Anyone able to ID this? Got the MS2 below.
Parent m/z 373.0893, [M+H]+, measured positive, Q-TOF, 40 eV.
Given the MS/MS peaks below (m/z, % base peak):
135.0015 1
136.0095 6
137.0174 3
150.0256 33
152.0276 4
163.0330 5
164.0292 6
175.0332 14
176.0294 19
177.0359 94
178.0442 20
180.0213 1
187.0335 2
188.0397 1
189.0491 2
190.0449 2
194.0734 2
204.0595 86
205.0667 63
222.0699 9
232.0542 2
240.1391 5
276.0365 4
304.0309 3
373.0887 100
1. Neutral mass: 372.0812
2. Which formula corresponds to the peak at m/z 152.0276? C6H6N3S+
3. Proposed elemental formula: C18H17ClN4OS
4. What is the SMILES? Cc1ccc(Cl)c(NC(=O)C2CCCN2c2ncnc3sccc23)c1
